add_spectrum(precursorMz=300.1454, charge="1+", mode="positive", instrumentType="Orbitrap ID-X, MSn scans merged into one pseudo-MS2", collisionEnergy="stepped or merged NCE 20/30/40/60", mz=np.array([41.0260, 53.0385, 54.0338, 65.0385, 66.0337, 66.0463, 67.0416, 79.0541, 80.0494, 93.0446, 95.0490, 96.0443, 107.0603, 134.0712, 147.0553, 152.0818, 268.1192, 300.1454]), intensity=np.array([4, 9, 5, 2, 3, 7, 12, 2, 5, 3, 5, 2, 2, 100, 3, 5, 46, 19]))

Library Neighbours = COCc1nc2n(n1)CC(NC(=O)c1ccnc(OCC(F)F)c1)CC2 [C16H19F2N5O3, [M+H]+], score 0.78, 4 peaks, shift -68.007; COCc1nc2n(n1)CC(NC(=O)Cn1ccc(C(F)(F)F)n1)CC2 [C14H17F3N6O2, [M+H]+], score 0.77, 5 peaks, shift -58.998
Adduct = [M+H]+
Formula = C15H17N5O2
Smiles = COCc1nc2n(n1)CC(Nc1nc3ccccc3o1)CC2
